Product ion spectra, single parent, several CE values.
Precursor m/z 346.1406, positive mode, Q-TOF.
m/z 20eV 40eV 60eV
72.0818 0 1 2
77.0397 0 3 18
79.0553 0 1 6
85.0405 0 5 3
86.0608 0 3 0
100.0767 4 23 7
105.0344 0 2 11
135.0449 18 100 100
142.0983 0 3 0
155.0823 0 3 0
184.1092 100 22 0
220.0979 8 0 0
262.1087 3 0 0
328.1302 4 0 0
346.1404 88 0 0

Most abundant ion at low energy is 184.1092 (C8H14N3O2+); at high energy it is 135.0449 (C8H7O2+).
adduct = [M+H]+
fragments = 184.1092 C8H14N3O2+, 135.0449 C8H7O2+, 105.0344 C7H5O+, 100.0767 C5H10NO+, 77.0397 C6H5+
formula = C17H19N3O5
smiles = Cc1nnc(C2CN(C(=O)Cc3ccc4c(c3)OCO4)CC(C)O2)o1
